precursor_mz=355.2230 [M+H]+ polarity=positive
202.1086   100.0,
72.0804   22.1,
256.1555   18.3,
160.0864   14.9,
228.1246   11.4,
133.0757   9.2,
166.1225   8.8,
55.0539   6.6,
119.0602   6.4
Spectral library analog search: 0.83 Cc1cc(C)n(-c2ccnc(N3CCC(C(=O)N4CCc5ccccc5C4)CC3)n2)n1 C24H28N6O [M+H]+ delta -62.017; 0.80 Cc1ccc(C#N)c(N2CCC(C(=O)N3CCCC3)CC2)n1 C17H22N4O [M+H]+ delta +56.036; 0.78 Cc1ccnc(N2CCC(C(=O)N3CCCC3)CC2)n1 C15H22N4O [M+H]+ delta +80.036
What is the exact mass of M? 354.2168
So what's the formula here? C19H26N6O
Main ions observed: 256.1555 C14H18N5+, 228.1246 C12H14N5+, 202.1086 C10H12N5+, 160.0864 C9H10N3+, 72.0804 C4H10N+
What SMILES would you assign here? N1(C(=O)C2CCN(c3cncc(-n4nc(C)cc4C)n3)CC2)CCCC1
Instrument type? Orbitrap ID-X
Which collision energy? 60% (normalized)
